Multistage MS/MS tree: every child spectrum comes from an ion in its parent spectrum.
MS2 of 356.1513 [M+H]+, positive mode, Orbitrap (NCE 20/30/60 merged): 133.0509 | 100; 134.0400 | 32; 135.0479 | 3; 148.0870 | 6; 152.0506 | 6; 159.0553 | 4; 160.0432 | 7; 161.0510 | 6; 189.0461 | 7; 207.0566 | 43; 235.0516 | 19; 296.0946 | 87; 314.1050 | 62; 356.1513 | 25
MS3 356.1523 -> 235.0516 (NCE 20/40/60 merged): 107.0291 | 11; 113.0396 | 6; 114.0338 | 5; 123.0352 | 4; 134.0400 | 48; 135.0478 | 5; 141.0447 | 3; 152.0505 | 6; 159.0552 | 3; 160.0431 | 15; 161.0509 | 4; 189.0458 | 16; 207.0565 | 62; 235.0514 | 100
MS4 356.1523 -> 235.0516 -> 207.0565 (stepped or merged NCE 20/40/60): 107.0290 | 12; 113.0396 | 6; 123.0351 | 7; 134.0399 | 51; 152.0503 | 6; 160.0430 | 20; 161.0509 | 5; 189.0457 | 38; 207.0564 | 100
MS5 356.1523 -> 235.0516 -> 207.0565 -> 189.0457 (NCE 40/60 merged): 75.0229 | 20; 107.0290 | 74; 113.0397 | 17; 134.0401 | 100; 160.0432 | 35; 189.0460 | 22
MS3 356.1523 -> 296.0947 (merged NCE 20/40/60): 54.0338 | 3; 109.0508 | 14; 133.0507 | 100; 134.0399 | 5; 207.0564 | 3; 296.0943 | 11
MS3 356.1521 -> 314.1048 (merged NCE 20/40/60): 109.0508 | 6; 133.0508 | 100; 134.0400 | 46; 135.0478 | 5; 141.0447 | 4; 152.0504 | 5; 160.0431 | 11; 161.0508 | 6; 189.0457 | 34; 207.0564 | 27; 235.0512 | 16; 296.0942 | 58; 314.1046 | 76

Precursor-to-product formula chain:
C18H19FN5O2+ -(C4H12FN3)-> C14H7N2O2+ -(CO)-> C13H7N2O+ -(H2O)-> C13H5N2+
C18H19FN5O2+ -(C3H8O)-> C15H11FN5O+
C18H19FN5O2+ -(C3H6)-> C15H13FN5O2+
Provide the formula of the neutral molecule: C18H18FN5O2. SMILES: CC(C)N(C(=O)c1nn(-c2ccc(F)cc2)ccc1=O)c1cnn(C)c1.
